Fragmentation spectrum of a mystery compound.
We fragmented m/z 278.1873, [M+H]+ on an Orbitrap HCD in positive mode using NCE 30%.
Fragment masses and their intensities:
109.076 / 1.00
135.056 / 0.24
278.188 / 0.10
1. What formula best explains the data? C15H23N3O2
2. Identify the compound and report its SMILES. C1(C)(C)OC(C)(C)CC1NC(=O)Nc1ccnc(C)c1
